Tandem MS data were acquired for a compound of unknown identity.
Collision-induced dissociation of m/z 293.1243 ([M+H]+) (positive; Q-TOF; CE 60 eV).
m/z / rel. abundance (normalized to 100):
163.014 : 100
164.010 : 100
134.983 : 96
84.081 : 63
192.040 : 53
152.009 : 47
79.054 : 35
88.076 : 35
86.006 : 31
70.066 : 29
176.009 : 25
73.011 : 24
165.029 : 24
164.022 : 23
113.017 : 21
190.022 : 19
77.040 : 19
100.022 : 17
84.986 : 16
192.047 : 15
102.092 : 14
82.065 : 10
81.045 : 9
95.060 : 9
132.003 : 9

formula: C11H18F2N4OS
smiles: CC1CN(c2nnc(C(F)F)s2)CC(C)N1CCO
